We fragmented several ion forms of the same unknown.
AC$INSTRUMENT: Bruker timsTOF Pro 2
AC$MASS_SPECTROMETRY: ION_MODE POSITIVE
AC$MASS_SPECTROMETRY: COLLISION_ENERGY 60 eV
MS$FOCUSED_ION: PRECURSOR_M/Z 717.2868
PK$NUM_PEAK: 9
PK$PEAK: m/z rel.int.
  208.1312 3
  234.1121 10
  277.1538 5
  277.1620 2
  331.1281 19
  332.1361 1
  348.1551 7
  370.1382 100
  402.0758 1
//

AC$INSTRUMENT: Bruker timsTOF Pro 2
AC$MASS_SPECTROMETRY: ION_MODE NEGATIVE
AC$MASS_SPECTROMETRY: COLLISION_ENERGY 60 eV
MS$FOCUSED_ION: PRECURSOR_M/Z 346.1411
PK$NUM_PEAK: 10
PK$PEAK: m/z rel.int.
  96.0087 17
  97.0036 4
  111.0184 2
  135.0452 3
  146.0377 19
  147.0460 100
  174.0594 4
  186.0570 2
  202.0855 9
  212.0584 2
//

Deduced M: 347.1488 from 717.2868 as [2M+Na]+, 347.1484 from 346.1411 as [M-H]-.
Formula	C17H21N3O5
Fragments	from the [2M+Na]+ precursor, 370.1382 C17H21N3NaO5+; 277.1538 C15H21N2O3+; 234.1121 C13H16NO3+
Smiles	COc1cc2c(cc1OC)CCN(C(=O)CC1NC(=O)NC1=O)CC2
